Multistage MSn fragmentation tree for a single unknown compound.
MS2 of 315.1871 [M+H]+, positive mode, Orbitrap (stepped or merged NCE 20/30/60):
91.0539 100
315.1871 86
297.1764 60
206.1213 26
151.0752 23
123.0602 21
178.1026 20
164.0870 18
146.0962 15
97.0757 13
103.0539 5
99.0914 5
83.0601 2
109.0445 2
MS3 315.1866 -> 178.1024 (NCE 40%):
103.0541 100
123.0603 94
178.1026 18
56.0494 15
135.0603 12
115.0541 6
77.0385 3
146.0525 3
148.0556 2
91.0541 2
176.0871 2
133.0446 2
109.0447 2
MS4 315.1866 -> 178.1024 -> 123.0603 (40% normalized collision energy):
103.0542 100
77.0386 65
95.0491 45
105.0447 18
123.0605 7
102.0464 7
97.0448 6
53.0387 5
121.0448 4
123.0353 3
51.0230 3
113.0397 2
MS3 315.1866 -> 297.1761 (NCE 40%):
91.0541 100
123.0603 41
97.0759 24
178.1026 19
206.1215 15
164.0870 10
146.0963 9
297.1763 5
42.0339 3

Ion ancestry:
C19H24FN2O+ -(C8H11NO)-> C11H13FN+ -(C3H5N)-> C8H8F+
C19H24FN2O+ -(H2O)-> C19H22FN2+
- What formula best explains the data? C19H23FN2O
- Predicted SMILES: OC(CN1CCN(Cc2ccccc2)CC1)c1ccc(F)cc1
